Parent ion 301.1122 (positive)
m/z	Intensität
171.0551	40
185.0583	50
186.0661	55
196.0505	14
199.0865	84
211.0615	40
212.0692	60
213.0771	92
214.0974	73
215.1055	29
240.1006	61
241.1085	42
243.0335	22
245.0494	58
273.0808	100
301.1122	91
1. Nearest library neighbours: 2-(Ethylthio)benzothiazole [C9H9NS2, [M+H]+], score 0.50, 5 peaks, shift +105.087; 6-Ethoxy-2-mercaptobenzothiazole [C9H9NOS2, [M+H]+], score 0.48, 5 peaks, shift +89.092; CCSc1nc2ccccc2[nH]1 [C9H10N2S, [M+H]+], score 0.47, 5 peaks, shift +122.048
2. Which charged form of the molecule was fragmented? [M+H]+
3. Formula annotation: C15H16N4OS
4. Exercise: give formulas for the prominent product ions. 273.0808 C13H13N4OS+, 240.1006 C13H12N4O+, 213.0771 C11H9N4O+
5. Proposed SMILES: c1cc(OCC)ccc1-c1ccc2nnc(SCC)n2n1
6. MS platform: Orbitrap ID-X
7. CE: 45% (normalized)
